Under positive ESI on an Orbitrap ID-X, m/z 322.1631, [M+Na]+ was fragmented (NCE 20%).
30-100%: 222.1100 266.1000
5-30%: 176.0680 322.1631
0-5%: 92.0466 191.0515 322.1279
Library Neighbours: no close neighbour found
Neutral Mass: 299.1733
Formula: C15H25NO5
Fragments: 266.1000 C11H17NNaO5+; 222.1100 C10H17NNaO3+; 176.0680 C8H11NNaO2+
Groups: ester; ketone; carbamate; pyrrolidine
Smiles: CCOC(=O)C(C)C(=O)C1CCCN1C(=O)OC(C)(C)C
